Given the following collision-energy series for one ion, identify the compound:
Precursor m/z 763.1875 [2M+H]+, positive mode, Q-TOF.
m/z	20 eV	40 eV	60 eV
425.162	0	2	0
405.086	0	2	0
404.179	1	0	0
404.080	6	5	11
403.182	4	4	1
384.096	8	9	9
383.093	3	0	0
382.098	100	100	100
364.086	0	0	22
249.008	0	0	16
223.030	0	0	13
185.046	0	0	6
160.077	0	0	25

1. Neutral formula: C18H15N5O3S
2. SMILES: CC1Cc2ccccc2N1C(=O)c1nc2n(n1)-c1ccccc1S(=O)(=O)N2
